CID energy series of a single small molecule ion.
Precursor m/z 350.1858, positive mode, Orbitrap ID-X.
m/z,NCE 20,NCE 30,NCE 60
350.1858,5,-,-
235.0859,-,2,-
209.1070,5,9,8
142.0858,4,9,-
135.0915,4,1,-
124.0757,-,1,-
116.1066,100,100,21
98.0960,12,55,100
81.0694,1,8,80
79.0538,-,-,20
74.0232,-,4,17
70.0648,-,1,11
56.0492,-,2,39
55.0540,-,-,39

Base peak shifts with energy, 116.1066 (C6H14NO+) first, then 98.0960 (C6H12N+) at the top of the ramp.
In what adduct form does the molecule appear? [M+H]+. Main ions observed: 116.1066 C6H14NO+; 98.0960 C6H12N+; 81.0694 C6H9+; 79.0538 C6H7+; 70.0648 C4H8N+; 56.0492 C3H6N+; 55.0540 C4H7+. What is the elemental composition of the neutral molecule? C21H23N3O2. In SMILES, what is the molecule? CC1CCC(O)CN1C(=O)Nc1c(-c2ccccc2)[nH]c2ccccc12.
